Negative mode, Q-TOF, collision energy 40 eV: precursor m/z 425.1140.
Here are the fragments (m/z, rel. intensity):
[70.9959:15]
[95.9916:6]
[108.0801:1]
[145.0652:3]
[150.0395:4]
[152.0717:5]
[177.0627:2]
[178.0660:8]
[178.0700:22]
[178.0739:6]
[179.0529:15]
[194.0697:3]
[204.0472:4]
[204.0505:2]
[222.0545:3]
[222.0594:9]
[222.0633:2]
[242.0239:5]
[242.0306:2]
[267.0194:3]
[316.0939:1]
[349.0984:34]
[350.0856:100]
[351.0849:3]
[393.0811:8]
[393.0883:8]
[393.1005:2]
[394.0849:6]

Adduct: [M-H]-
Neutral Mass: 426.1225
Formula: C20H21F3N2O3S
Fragments: 393.0883 C19H16F3N2O2S-; 349.0984 C18H16F3N2S-; 152.0717 C8H10NO2-; 95.9916 C4H2NS-
Smiles: c1sc(-c2ccc(C(F)(F)F)cc2)nc1CC(=O)NC1(C(=O)OC)CCCCC1
